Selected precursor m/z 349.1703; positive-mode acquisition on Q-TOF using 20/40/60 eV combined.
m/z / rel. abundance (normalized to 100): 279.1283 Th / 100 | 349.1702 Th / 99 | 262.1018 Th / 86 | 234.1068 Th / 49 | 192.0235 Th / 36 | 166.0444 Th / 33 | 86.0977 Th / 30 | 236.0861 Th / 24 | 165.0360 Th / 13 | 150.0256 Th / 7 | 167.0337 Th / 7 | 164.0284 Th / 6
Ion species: [M+H]+
Q: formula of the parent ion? C17H25N4O2S+
Write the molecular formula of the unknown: C17H24N4O2S
Structure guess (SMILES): CCCC(=O)Nc1nc2ccc(NC(=O)C(C)(N)CCC)cc2s1
